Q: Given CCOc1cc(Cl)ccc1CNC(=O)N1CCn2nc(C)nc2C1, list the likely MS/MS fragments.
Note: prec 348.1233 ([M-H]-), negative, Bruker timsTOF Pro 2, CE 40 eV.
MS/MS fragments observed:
strong (>30%): 95.049 137.083 [C6H9N4-]
medium (5-30%): 82.041 [C3H4N3-] 96.056 [C4H6N3-] 110.072 [C5H8N3-] 135.068 [C6H7N4-]
weak (<5%): 107.037 [C4H3N4-] 117.023 126.997 [C6H4ClO-] 180.993
CCS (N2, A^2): 186.1
